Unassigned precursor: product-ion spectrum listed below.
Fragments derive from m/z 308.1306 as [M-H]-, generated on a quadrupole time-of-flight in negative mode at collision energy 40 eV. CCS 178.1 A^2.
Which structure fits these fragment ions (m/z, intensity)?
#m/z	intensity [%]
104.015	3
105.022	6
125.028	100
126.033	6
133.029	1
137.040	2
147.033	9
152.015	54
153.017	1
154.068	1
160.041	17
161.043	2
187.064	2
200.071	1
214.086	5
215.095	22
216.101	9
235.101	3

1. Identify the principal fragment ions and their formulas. 215.095 C13H13NO2-; 214.086 C13H12NO2-; 160.041 C9H6NO2-; 152.015 C7H3FNO2-; 147.033 C8H5NO2-; 125.028 C6H4FNO-; 105.022 C6H3NO-
2. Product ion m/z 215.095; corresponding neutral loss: C3H6FO2
3. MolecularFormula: C16H20FNO4
4. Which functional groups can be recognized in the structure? carboxylic acid; amide; benzene ring; aryl fluoride
5. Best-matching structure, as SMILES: CCOc1ccc(NC(=O)C2CCCC(C(=O)O)C2)c(F)c1
6. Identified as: 3-[(4-ethoxy-2-fluorophenyl)carbamoyl]cyclohexane-1-carboxylic acid
